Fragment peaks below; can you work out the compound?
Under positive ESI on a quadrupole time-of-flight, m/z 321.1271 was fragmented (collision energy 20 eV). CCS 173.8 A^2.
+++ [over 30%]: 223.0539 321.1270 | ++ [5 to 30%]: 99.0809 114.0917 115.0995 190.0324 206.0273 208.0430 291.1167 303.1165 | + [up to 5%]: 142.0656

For [M+H]+ the neutral molecule weighs 321.1271 - 1.0073 = 320.1198.
At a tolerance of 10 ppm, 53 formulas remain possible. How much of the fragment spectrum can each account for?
C10H19F3N2O6 +0.9 ppm, 99%
C16H20N2O3S +1.1 ppm, 100%
C13H18F2N2O5 +4.5 ppm, 99%
C9H17FN8O2S +5.9 ppm, 100%
Same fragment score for C16H20N2O3S and C9H17FN8O2S; reported formula C16H20N2O3S (error +1.1 ppm, RDBE 8).
Here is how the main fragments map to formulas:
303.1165 C16H19N2O2S+, loss of water (H2O)
223.0539 C10H11N2O2S+, loss of C6H10O
208.0430 C10H10NO2S+, loss of C6H11NO
206.0273 C10H8NO2S+, loss of C6H13NO
190.0324 C10H8NOS+, loss of C6H13NO2
Everything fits Cc1cnc2c(S(=O)(=O)NC3CCOC3(C)C)cccc2c1, a C16H20N2O3S molecule.
